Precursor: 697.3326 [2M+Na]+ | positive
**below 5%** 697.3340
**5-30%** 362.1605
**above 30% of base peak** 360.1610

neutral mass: 337.1712
formula: C18H27NO3S
instrument: Bruker timsTOF Pro 2
collision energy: 20 eV
ccs: 260.4
